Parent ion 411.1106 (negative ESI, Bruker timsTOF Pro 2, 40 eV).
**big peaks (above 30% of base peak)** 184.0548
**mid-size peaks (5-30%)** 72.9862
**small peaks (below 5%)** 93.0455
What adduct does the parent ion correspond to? [M-H]-. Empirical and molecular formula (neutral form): C18H19F3N4O2S. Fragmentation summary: 184.0548 C7H10N3OS-. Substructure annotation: urea, benzene ring, trifluoromethyl. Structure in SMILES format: O=C(Nc1nnc(C2CCOCC2)s1)NC1(c2ccc(C(F)(F)F)cc2)CC1.
